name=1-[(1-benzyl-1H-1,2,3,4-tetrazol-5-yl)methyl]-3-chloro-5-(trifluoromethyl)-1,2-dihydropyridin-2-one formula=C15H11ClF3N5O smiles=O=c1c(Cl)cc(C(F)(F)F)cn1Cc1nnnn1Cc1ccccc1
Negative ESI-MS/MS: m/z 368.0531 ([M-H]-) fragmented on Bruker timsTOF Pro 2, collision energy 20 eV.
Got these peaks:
Peak m/z = 195.9784 234.9888 217.0013 199.0130 181.0209
int = 999 250 90 51 26
assignment = [C6H2ClF3NO-] - - - -
